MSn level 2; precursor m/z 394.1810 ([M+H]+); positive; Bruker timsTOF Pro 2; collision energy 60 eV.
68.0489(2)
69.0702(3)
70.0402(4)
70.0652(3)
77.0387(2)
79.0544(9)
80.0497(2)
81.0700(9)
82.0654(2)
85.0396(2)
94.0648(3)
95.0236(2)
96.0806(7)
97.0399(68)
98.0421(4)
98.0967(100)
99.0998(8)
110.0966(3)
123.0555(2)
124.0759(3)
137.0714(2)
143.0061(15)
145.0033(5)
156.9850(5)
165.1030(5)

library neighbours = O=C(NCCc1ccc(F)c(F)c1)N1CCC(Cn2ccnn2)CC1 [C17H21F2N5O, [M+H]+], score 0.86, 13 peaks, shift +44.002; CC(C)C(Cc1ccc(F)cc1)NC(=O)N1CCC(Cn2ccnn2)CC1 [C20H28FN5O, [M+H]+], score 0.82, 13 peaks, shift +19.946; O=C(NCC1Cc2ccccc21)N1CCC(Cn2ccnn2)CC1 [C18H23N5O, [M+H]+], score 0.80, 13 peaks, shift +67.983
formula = C19H25ClFN5O
groups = urea, benzene ring, piperidine, aryl fluoride, aryl chloride
smiles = CC(C)(CNC(=O)N1CCC(Cn2ccnn2)CC1)c1ccc(F)cc1Cl
